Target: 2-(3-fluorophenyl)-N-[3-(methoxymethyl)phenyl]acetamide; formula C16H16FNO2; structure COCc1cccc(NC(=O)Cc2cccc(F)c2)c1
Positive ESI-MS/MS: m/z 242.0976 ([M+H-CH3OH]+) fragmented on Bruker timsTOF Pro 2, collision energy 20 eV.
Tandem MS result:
{"peakList": {"106.0656": [0.43, "C7H8N+"],"109.0463": [0.22, "C7H6F+"],"132.0453": [0.36, "C8H6NO+"],"156.0446": 0.29,"170.0604": 0.29,"179.0872": 0.21,"194.0969": [0.21, "C14H12N+"],"197.0770": 0.28,"199.0796": [0.15, "C13H10FN+"],"199.0939": 0.16,"200.0880": [0.21, "C13H11FN+"],"204.0811": [0.16, "C15H10N+"],"212.0881": [0.20, "C14H11FN+"],"214.1033": [0.67, "C14H13FN+"],"222.0916": [0.48, "C15H12NO+"],"242.0983": [1.00, "C15H13FNO+"]}}
